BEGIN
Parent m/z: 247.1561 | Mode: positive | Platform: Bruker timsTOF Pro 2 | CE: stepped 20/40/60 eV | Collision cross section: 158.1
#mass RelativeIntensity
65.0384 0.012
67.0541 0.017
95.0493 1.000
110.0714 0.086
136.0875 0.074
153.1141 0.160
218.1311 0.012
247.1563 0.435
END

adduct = [M+H]+
formula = C13H18N4O
smiles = Cc1nc2n(n1)CC(NCc1ccc(C)o1)CC2
